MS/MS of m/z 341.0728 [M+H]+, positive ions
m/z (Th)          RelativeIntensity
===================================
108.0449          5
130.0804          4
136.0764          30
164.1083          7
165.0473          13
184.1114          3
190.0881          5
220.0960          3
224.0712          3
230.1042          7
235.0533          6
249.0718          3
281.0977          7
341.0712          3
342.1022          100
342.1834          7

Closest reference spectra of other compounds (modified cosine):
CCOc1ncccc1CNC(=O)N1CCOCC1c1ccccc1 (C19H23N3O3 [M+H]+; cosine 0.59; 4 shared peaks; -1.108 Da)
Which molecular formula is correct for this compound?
C15H17ClN2O3S
Annotated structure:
c1cc(Cl)ccc1C1CCCN1S(=O)(=O)Cc1nocc1C
MS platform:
Bruker timsTOF Pro 2
CE:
20 eV
Collision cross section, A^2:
179.0
